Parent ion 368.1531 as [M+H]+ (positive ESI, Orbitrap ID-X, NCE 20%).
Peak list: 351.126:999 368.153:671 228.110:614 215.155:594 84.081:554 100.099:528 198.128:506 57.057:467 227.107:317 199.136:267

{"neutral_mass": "367.1451", "formula": "C21H22ClN3O", "fragments": "351.126 C21H20ClN2O+, 215.155 C14H19N2+, 198.128 C14H16N+, 100.099 C5H12N2+, 84.081 C5H10N+", "diagnostic_ions": "84.081 = tetrahydropyridinium (piperidine type)", "groups": "primary amine, tertiary amine, nitrile, benzene ring, piperidine, aryl chloride", "smiles": "N#Cc1ccc(OC2c3ccccc3CC2N2CCCC(N)C2)c(Cl)c1"}
